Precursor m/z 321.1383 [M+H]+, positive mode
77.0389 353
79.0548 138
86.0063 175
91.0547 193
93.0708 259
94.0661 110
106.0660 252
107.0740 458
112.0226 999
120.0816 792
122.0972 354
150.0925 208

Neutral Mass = 320.1307
Candidate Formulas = C15H20N4O2S (+1.0 ppm), C14H25ClN2O2S (-4.7 ppm), C14H25Cl2F3 (+7.8 ppm), C15H17FN4O3 (+8.0 ppm), C11H22F2O8 (+8.6 ppm); 48 CHNOPSFCl formulas within 10 ppm
Formula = C15H20N4O2S
Precursor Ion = C15H21N4O2S+
Fragments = 120.0816 C8H10N+, 112.0226 C5H6NS+, 107.0740 C7H9N+
Smiles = COc1nc(C)cc(C)c1CNC(=O)NC(C)c1nccs1
Instrument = Bruker timsTOF Pro 2
Collision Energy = 60 eV
Ccs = 173.3
